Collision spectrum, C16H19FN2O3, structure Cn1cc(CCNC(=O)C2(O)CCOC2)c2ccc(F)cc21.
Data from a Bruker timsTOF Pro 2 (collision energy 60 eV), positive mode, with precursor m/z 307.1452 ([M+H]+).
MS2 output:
161.064 <100> "C10H8FN+" | 133.046 <21> "C9H6F+" | 176.088 <19> "C11H11FN+" | 109.045 <16> "C7H6F+" |
115.055 <13> "C9H7+" | 160.057 <12> "C10H7FN+" | 135.048 <12> "C8H6FN+" | 134.052 <11> |
135.061 <10> | 175.080 <7> "C11H10FN+" | 174.072 <5> "C11H9FN+" | 148.056 <5> "C9H7FN+"
